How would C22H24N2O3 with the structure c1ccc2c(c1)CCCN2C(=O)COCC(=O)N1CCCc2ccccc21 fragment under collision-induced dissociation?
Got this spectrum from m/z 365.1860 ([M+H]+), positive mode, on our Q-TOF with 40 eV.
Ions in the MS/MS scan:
118.0657 : 100 [C8H8N+] / 204.1027 : 97 [C12H14NO2+] / 146.0607 : 77 [C9H8NO+] / 146.0971 : 73 [C10H12N+] / 174.0920 : 45 [C11H12NO+]
CCS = 192.2
